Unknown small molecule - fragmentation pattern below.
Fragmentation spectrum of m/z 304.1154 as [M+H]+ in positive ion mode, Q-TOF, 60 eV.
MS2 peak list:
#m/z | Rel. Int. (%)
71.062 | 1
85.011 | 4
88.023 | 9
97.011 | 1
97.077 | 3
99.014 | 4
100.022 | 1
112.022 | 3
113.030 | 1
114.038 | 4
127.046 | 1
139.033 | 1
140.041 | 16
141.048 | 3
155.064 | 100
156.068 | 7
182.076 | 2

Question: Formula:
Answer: C12H21N3O2S2
Question: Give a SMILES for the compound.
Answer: CCCCS(=O)(=O)N1CCc2nc(N(C)C)sc2C1
